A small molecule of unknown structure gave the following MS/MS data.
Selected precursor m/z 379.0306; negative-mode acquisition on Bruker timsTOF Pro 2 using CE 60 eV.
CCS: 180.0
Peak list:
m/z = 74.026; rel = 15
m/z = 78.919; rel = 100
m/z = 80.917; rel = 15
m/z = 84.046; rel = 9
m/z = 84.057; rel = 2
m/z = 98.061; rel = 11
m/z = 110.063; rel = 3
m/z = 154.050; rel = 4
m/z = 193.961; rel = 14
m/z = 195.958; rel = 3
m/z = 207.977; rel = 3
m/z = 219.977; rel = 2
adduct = [M-H]-
formula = C16H17BrN2O4
smiles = O=C(NC(Cc1c[nH]c2ccc(Br)cc12)C(=O)O)C1CCOC1
name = 3-(5-bromo-1H-indol-3-yl)-2-[(oxolan-3-yl)formamido]propanoic acid
